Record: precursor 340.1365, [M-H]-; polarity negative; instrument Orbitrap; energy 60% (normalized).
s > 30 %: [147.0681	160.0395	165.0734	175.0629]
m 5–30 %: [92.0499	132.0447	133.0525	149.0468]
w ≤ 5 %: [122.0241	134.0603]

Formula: C20H23NO2S. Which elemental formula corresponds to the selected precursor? C20H22NO2S-. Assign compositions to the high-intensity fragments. 175.0629 C10H9NO2-, 165.0734 C10H13S-, 160.0395 C9H6NO2-, 147.0681 C9H9NO-, 133.0525 C8H7NO-. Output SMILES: CC(=O)Nc1ccc(C(=O)CSc2ccc(C(C)(C)C)cc2)cc1.
